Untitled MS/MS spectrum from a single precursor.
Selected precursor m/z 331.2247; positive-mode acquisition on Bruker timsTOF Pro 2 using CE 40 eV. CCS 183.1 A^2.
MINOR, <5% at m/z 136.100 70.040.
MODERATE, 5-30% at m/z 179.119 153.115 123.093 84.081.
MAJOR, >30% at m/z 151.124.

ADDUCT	[M+H]+
FORMULA	C17H26N6O
SMILES	CCc1nn(C)c(CC)c1CC(=O)N1CCCCC1c1nc[nH]n1
